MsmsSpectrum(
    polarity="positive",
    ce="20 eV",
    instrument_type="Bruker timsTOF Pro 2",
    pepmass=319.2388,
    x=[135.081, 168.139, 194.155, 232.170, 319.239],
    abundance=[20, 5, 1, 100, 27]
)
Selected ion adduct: [M+H]+
How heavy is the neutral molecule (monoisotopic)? 318.2307
Formula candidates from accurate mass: C12H30N8S (+0.3 ppm), C16H31FN2O3 (-1.1 ppm), C19H30N2O2 (+2.5 ppm), C17H35O3P (-2.7 ppm), C12H27FN8O (+7.3 ppm); 9 CHNOPSFCl formulas within 10 ppm
Which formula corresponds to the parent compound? C19H30N2O2
Determine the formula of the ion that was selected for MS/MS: C19H31N2O2+
Assigned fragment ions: 232.170 C15H22NO+, 168.139 C10H18NO+, 135.081 C9H11O+
Molecule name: 1-{[(3-ethoxyphenyl)methyl]amino}-N-propylcyclohexane-1-carboxamide
Assigned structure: c1cc(CNC2(C(=O)NCCC)CCCCC2)cc(OCC)c1
